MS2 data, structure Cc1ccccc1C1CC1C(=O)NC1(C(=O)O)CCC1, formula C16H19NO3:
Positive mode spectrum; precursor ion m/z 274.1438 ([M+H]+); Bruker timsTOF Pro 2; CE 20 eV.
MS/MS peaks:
peaks = [(131.0861,15,"C10H11+"),(141.0706,9,"C11H9+"),(144.0574,7,"C10H8O+"),(159.0811,100,"C11H11O+"),(228.1383,4,"C15H18NO+")]
